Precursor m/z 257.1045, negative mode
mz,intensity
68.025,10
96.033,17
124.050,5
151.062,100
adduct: [M-H]-
formula: C13H14N4O2
fragments: 151.062 C6H7N4O-, 124.050 C5H6N3O-, 68.025 C2H2N3-
groups: amide; benzene ring
smiles: CC1COc2ccccc2CN1C(=O)c1c[nH]nn1
name: 3-methyl-4-(1H-1,2,3-triazole-4-carbonyl)-2,3,4,5-tetrahydro-1,4-benzoxazepine
instrument: Bruker timsTOF Pro 2
collision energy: 40 eV
ccs: 161.0
